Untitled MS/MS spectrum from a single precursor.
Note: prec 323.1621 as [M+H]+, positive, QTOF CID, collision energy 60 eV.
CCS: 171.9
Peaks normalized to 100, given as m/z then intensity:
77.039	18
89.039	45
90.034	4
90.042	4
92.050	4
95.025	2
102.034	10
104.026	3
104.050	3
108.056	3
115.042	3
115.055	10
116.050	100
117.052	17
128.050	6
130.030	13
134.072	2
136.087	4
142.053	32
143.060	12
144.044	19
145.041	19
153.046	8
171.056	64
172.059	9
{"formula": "C17H18N6O", "smiles": "O=C(c1ccnn1-c1ccccc1)N1CCCC(c2nnc[nH]2)C1", "name": "1-(1-phenyl-1H-pyrazole-5-carbonyl)-3-(4H-1,2,4-triazol-3-yl)piperidine"}
